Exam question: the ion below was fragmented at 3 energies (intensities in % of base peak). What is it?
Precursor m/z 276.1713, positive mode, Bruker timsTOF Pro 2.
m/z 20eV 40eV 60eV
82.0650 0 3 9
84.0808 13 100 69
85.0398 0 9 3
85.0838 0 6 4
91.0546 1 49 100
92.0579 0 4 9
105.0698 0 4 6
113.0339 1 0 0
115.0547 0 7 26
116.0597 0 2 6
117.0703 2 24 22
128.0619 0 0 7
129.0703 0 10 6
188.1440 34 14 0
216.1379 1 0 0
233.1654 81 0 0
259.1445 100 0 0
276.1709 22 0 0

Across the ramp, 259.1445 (C15H19N2O2+) is the base peak at the low end and 91.0546 (C7H7+) at the high end.
adduct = [M+H]+
fragments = 259.1445 C15H19N2O2+; 233.1654 C14H21N2O+; 188.1440 C13H18N+; 117.0703 C9H9+; 115.0547 C9H7+; 91.0546 C7H7+; 84.0808 C5H10N+
formula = C15H21N3O2
smiles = NC(=O)NC(=O)CN1CCCC1CCc1ccccc1
